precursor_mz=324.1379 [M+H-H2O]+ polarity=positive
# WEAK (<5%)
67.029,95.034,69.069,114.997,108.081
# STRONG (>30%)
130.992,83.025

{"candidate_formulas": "C15H23N3O4S (+0.8 ppm), C10H18F3N7O3 (-3.3 ppm), C12H21F6NO3 (-4.0 ppm), C12H25Cl2N5O2 (+7.8 ppm), C18H25ClFNS (+9.3 ppm); 53 CHNOPSFCl formulas within 10 ppm", "formula": "C15H23N3O4S", "precursor_ion": "C15H22N3O3S+", "fragments": "130.992 C3H3N2O2S+, 114.997 C3H3N2OS+, 69.069 C5H9+, 67.029 C3H3N2+", "groups": "carboxylic acid; sulfonamide; piperidine; pyrazole", "smiles": "S(=O)(=O)(c1cnn(C2CCCC2)c1)N1CCCC(CC(=O)O)C1", "name": "2-{1-[(1-cyclopentyl-1H-pyrazol-4-yl)sulfonyl]piperidin-3-yl}acetic acid", "instrument": "Bruker timsTOF Pro 2", "collision_energy": "60 eV", "ccs": "172.2"}
